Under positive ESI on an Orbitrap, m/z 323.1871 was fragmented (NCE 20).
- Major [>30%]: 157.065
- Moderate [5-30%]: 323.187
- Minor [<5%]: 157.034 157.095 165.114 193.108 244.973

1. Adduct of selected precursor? [M+H]+
2. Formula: C19H22N4O
3. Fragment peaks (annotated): 165.114 C8H13N4+, 157.065 C11H9O+
4. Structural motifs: amide, benzene ring, piperidine
5. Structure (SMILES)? Cn1cnnc1C1CCN(C(=O)c2ccc3c(c2)CCC=C3)CC1
